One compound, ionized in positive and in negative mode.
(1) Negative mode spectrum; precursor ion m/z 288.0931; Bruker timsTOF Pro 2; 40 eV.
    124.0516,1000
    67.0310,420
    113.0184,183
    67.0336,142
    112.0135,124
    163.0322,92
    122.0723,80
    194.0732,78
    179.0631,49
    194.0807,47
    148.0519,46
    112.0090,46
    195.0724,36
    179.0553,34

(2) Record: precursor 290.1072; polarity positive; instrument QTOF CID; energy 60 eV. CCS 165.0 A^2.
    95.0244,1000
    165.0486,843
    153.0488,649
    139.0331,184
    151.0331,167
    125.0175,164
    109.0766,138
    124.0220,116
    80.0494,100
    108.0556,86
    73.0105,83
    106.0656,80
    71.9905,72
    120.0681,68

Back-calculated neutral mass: 289.1004 from 288.0931 as [M-H]-; 289.0999 from 290.1072 as [M+H]+.
{"formula": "C13H15N5OS", "fragments": "from the [M+H]+ precursor, 165.0486 C8H9N2S+, 153.0488 C7H9N2S+, 151.0331 C7H7N2S+, 139.0331 C6H7N2S+, 95.0244 C4H3N2O+", "smiles": "Cc1cn2c(CN(C)C(=O)c3cc[nH]n3)c(C)nc2s1", "name": "N-({2,6-dimethylimidazo[2,1-b][1,3]thiazol-5-yl}methyl)-N-methyl-1H-pyrazole-3-carboxamide"}
